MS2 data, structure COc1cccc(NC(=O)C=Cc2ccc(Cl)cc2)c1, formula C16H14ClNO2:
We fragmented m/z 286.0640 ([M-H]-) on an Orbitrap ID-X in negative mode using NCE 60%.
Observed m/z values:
#m/z	INTENSITY
270.0317	0.82
134.0243	1.00
107.0373	0.67
41.9981	0.55
